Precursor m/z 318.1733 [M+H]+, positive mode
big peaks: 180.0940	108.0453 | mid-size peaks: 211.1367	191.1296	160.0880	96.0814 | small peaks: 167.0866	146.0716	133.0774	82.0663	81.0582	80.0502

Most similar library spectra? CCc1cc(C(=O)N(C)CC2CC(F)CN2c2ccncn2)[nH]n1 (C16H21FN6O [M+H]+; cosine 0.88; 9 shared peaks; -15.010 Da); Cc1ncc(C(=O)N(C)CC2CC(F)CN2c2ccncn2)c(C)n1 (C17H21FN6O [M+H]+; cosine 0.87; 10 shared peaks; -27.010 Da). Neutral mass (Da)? 317.1652. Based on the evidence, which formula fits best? C16H20FN5O. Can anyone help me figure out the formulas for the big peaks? 211.1367 C10H16FN4+, 191.1296 C10H15N4+, 180.0940 C9H11FN3+, 108.0453 C6H6NO+, 96.0814 C6H10N+. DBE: 9. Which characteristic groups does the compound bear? amide, pyrrolidine, pyrimidine. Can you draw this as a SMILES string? Cc1[nH]ccc1C(=O)N(C)CC1CC(F)CN1c1ccncn1. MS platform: Bruker timsTOF Pro 2. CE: 40 eV. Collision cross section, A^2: 176.4.
